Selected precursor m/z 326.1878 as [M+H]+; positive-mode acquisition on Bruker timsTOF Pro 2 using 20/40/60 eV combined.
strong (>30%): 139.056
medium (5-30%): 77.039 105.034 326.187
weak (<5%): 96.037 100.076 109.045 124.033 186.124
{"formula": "C16H24FN3O3", "smiles": "COc1ccc(CN(CC(N)=O)CC2CN(C)CCO2)cc1F"}
